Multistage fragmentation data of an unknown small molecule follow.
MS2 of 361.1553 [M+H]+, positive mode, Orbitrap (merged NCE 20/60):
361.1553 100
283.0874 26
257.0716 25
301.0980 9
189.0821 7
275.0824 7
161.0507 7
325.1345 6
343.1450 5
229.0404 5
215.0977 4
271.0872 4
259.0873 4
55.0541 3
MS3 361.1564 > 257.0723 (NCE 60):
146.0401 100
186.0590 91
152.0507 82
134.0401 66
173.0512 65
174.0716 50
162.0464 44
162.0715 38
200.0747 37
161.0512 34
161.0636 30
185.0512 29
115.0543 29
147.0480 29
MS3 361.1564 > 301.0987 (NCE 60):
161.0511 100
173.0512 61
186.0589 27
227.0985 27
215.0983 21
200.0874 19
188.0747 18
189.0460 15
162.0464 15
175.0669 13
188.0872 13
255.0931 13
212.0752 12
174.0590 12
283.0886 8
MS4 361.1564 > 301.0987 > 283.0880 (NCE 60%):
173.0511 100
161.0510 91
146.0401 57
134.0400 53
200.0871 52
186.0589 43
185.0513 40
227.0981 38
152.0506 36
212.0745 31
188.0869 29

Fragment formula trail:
C19H22FN2O4+ -(C5H12O2)-> C14H10FN2O2+
C19H22FN2O4+ -(C3H8O)-> C16H14FN2O3+ -(H2O)-> C16H12FN2O2+
Q: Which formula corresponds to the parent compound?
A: C19H21FN2O4
Q: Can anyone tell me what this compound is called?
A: nadifloxacin
Q: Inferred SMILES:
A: CC1CCc2c(N3CCC(O)CC3)c(F)cc3c(=O)c(C(=O)O)cn1c23
